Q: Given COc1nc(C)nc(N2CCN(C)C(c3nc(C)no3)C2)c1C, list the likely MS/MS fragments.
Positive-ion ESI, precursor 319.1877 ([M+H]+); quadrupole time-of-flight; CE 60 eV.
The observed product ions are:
质荷比|相对强度
67.043|13
82.066|100
83.061|18
93.045|22
94.053|35
97.076|16
98.084|47
122.048|40
164.082|17
176.082|19
178.098|75
205.109|19
